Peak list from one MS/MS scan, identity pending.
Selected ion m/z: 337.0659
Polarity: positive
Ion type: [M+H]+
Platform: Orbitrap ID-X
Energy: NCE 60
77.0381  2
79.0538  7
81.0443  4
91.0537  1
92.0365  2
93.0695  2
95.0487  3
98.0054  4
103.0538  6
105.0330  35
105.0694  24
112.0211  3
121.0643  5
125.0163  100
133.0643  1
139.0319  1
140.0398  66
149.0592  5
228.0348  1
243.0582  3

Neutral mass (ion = [M+H]+): 337.0659 - 1.0073 = 336.0586 Da.
Exam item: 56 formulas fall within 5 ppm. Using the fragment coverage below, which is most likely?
C9H17N6O2PS2 -1.7 ppm, 100%
C15H13FN2O4S +1.8 ppm, 100%
C11H18ClN4O2PS +2.9 ppm, 100%
C15H16N2O3S2 -4.8 ppm, 100%
Equal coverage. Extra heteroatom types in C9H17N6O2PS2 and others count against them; C15H16N2O3S2 stands (-4.8 ppm, RDBE 9).
Annotated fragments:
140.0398 C6H8N2S+, loss of C9H9O3S
125.0163 C5H5N2S+, loss of C10H12O3S
121.0643 C8H9O+, loss of C7H8N2O2S2
105.0694 C8H9+, loss of C7H8N2O3S2
105.0330 C7H5O+, loss of C8H12N2O2S2
103.0538 C8H7+, loss of C7H10N2O3S2
79.0538 C6H7+, loss of C9H10N2O3S2
Likely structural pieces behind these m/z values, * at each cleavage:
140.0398 *Nc1ccc(SC)cn1
125.0163 *Nc1ccc(S*)cn1
In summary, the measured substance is c1cc(NS(=O)(=O)c2cccc3c2OCCC3)ncc1SC, of composition C15H16N2O3S2.
